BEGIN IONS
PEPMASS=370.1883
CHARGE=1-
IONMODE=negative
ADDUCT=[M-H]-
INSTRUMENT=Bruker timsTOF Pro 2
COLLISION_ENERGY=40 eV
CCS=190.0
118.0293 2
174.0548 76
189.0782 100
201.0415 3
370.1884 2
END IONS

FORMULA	C19H25N5O3
FRAGMENTS	189.0782 C9H9N4O-
NAME	3-(1-acetylpiperidin-4-yl)-N-[5-(2-methoxyphenyl)-4H-1,2,4-triazol-3-yl]propanamide
SMILES	COc1ccccc1-c1nnc(NC(=O)CCC2CCN(C(C)=O)CC2)[nH]1
